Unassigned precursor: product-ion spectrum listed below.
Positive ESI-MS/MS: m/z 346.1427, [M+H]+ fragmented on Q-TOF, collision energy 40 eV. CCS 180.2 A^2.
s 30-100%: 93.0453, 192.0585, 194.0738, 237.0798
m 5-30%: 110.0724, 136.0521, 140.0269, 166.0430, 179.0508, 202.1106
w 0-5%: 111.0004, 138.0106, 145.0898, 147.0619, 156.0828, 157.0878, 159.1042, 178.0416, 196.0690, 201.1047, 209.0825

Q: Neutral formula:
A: C17H20ClN5O
Q: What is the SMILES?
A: O=C(NCc1cnccn1)NCC1CCN(c2ccc(Cl)cc2)C1
